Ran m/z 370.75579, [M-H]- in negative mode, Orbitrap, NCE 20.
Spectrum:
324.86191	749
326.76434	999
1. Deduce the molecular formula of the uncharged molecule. C7H3Br3O3
2. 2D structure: O=C(O)c1c(Br)cc(Br)c(O)c1Br
3. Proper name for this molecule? 2,4,6-Tribromo-3-hydroxybenzoic acid
